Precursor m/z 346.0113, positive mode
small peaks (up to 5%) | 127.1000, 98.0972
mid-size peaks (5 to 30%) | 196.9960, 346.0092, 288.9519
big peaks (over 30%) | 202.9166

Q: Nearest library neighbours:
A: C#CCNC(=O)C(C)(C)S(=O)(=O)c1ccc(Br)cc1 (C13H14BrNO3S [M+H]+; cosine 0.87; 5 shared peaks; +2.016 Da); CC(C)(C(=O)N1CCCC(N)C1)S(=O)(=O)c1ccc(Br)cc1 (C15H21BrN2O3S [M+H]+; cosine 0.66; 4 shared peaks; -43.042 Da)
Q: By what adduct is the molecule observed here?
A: [M+H]+
Q: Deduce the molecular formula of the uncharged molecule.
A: C13H16BrNO3S
Q: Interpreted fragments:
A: 288.9519 C10H10BrO3S+, 202.9166 C6H4BrOS+, 127.1000 C7H13NO+
Q: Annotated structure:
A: CC(C)(C(=O)NC1CC1)S(=O)(=O)c1ccc(Br)cc1
Q: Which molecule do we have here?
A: 2-(4-bromobenzenesulfonyl)-N-cyclopropyl-2-methylpropanamide
Q: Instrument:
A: Bruker timsTOF Pro 2
Q: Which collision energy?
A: 20 eV
Q: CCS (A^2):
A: 167.4
